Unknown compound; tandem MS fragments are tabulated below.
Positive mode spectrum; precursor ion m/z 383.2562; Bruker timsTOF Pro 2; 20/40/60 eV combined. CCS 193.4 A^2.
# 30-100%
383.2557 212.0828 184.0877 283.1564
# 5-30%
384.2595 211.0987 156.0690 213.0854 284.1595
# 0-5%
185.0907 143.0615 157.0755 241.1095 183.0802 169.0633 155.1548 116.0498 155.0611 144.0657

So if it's [M+H]+, the molecule itself is 383.2562 - 1.0073 = 382.2489 Da.
For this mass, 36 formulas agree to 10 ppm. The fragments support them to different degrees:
C18H39O6P +1.3 ppm, 52%
C20H34F4O2 -1.5 ppm, 53%
C21H30N6O +2.1 ppm, 84%
C17H38N2O5S -3.2 ppm, 57%
C25H34O3 -4.9 ppm, 53%
The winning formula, C21H30N6O, shows a +2.1 ppm deviation and RDBE 10.
Identify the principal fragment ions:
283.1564 C16H19N4O+, loss of C5H12N2
241.1095 C13H13N4O+, loss of C8H18N2
212.0828 C12H10N3O+, loss of C9H21N3
211.0987 C12H11N4+, loss of C9H20N2O
184.0877 C11H10N3+, loss of C10H21N3O
157.0755 C10H9N2+, loss of C11H22N4O
156.0690 C10H8N2+, loss of C11H23N4O
Likely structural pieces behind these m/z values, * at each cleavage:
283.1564 *CC(C)CNC(=O)c1cccc(Nc2ccc(C)nn2)c1
241.1095 *CNC(=O)c1cccc(Nc2ccc(C)nn2)c1
212.0828 *C(=O)c1cccc(Nc2ccc(C)nn2)c1
184.0877 *c1cccc(Nc2ccc(C)nn2)c1
We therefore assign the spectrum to Cc1ccc(Nc2cccc(C(=O)NCC(C)CN3CCN(C)CC3)c2)nn1, a compound of formula C21H30N6O.
